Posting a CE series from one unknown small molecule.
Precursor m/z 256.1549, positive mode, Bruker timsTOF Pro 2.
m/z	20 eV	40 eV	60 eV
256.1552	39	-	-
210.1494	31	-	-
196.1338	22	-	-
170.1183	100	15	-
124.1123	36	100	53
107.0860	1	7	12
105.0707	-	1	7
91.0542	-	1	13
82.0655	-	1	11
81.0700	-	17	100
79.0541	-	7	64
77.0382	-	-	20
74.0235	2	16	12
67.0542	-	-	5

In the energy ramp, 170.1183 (C9H16NO2+) starts as the base peak and 81.0700 (C6H9+) ends as it.
Ionized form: [M+H]+
What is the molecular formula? C13H21NO4
What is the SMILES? COC(C)C(=O)N1C(C(=O)O)CC2CCCCC21
Best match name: 1-(2-methoxypropanoyl)-octahydro-1H-indole-2-carboxylic acid
